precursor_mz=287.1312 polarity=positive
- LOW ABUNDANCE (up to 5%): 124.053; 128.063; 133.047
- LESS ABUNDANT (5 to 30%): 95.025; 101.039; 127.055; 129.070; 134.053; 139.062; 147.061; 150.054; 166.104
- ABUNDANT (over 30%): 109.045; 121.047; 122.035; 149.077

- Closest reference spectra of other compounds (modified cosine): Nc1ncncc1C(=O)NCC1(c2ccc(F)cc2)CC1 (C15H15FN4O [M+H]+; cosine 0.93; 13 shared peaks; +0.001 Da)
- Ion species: [M+H]+
- What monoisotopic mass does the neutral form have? 286.1230
- Which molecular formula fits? C15H15FN4O
- Peak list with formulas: 149.077 C10H10F+; 139.062 C5H7N4O+; 122.035 C5H4N3O+; 121.047 C8H6F+; 109.045 C7H6F+
- Peaks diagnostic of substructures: 109.045 = fluorobenzyl
- Best-matching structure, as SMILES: Nc1ncncc1C(=O)NCC1(c2cccc(F)c2)CC1
- Instrument: Bruker timsTOF Pro 2
- Which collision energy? 40 eV
- CCS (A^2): 168.3
